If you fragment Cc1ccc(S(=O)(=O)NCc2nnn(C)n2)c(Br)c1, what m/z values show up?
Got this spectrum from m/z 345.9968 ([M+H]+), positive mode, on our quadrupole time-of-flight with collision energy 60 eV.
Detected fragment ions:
78.0464 (rel. 3), 89.0392 (rel. 67) = C7H5+, 90.0468 (rel. 100) = C7H6+, 168.9652 (rel. 37) = C7H6Br+
